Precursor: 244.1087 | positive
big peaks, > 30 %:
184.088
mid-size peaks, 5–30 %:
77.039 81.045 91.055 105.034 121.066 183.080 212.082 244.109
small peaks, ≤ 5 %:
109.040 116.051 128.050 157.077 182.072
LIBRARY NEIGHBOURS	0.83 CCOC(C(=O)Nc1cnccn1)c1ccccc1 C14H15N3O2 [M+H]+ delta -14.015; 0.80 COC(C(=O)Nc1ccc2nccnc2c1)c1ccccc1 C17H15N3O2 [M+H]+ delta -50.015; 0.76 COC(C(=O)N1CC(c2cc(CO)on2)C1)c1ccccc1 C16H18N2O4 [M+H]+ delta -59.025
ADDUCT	[M+H]+
CANDIDATE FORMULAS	C8H16F3N3S (-1.2 ppm), C7H19Cl2N5 (-1.3 ppm), C13H13N3O2 (+2.7 ppm), C11H18NO3P (-4.1 ppm), C8H19FNO4P (-8.8 ppm); 14 CHNOPSFCl formulas within 10 ppm
FORMULA	C13H13N3O2
SMILES	COC(C(=O)Nc1cnccn1)c1ccccc1
NAME	(2R)-2-methoxy-2-phenyl-N-(pyrazin-2-yl)acetamide
INSTRUMENT	Bruker timsTOF Pro 2
COLLISION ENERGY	stepped 20/40/60 eV
CCS	161.0
